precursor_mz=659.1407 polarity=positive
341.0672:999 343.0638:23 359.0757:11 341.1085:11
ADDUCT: [2M+Na]+
FORMULA: C16H15ClN2O3
INSTRUMENT: Bruker timsTOF Pro 2
COLLISION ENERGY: 20 eV
CCS: 245.8
